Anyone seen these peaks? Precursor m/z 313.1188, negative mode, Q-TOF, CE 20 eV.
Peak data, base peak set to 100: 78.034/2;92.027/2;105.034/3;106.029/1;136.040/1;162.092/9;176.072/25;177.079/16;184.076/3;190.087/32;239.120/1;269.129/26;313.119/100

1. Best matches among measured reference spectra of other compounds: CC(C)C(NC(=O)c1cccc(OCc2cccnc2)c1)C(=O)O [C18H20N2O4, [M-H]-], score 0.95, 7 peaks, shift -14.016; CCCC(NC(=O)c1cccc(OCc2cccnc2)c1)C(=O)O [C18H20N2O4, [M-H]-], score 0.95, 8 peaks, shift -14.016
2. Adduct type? [M-H]-
3. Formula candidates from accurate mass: C15H20F2N2OS (-1.2 ppm), C17H18N2O4 (-1.8 ppm), C11H24Cl2N4O2 (-5.0 ppm), C15H23FN2S2 (-8.3 ppm), C8H23N6O3PS (-9.3 ppm); 49 CHNOPSFCl formulas within 10 ppm
4. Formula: C17H18N2O4
5. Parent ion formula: C17H17N2O4-
6. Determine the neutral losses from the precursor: CO2 (carbon dioxide) to 269.129
7. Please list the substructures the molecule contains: carboxylic acid, amide, benzene ring, pyridine
8. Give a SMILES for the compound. c1(OCc2cccnc2)cccc(C(=O)NC(CC)C(=O)O)c1
